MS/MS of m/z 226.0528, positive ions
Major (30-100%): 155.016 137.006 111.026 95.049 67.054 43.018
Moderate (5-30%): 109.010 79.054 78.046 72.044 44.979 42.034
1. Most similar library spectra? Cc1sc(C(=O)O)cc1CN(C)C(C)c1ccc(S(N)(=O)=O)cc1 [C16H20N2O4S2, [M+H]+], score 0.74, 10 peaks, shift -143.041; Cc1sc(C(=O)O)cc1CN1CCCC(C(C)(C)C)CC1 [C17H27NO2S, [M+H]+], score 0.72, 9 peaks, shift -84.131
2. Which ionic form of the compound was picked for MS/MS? [M+H]+
3. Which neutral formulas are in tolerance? C5H12ClN5OS (+1.8 ppm), C10H11NO3S (-2.0 ppm), C7H9F2NO5 (+2.9 ppm), C8H5F2N5O (-3.1 ppm); 6 CHNOPSFCl formulas within 5 ppm
4. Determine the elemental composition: C10H11NO3S
5. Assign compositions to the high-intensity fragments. 155.016 C7H7O2S+, 111.026 C6H7S+, 43.018 C2H3O+
6. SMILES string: CC(=O)N1CCc2sc(C(=O)O)cc2C1
7. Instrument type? Orbitrap ID-X
8. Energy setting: NCE 60
